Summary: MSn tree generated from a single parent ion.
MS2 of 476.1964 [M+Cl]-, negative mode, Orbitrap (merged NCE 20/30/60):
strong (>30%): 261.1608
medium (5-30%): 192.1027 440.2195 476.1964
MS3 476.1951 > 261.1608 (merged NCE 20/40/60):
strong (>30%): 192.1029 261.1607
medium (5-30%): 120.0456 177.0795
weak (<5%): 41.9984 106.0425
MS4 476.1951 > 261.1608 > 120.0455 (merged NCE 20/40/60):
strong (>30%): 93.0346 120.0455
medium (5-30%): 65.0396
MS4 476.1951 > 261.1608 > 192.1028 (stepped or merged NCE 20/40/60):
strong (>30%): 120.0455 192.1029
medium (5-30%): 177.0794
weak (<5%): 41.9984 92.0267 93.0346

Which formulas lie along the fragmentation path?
C24H31ClN3O5- -(C9H10ClNO3)-> C15H21N2O2- -(C8H15NO)-> C7H6NO-
C24H31ClN3O5- -(C9H10ClNO3)-> C15H21N2O2- -(C4H7N)-> C11H14NO2-
{"formula": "C24H31N3O5", "smiles": "COc1cccc(CNC(=O)C2(C)CCCN(C(=O)Nc3cc(OC)cc(OC)c3)C2)c1", "name": "N1-(3,5-DIMETHOXYPHENYL)-N3-[(3-METHOXYPHENYL)METHYL]-3-METHYLPIPERIDINE-1,3-DICARBOXAMIDE"}
